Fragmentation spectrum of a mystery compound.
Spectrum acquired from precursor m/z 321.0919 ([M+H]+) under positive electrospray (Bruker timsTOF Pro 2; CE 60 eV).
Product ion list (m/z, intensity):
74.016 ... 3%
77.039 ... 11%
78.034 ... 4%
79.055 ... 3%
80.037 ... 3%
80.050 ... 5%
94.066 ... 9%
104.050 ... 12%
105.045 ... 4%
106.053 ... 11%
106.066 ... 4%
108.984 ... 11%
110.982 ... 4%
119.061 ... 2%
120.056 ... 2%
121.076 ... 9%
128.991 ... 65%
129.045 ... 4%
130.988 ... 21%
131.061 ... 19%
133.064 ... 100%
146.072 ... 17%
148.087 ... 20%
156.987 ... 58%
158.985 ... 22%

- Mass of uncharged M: 320.0840
- Which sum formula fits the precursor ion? C15H15ClFN4O+
- Annotated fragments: 148.087 C8H10N3+; 128.991 C6H3ClF+; 106.053 C6H6N2+; 104.050 C7H6N+; 77.039 C6H5+
- Ion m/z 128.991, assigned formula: C6H3ClF+
- The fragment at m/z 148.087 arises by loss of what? C7H5ClFNO
- Any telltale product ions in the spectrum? 77.039 = phenyl
- Which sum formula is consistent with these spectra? C15H14ClFN4O
- RDBE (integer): 10
- Present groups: amide; benzene ring; pyrrolidine; aryl fluoride; aryl chloride
- Which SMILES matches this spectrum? Nc1ccc(C2CCCN2C(=O)c2ccc(F)cc2Cl)nn1
- Name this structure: 6-[1-(2-chloro-4-fluorobenzoyl)pyrrolidin-2-yl]pyridazin-3-amine
